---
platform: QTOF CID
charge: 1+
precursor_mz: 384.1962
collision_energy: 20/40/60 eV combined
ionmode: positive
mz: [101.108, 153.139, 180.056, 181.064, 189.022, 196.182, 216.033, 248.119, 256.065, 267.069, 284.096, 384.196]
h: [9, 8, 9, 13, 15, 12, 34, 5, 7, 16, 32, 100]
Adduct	[M+H]+
Formula	C21H26ClN5
Groups	tertiary amine; aniline nitrogen; nitrile; benzene ring; pyridine; piperidine; piperazine
Smiles	CC1CN(c2c(C#N)cnc3c(Cl)cccc23)CCC1N1CCN(C)CC1
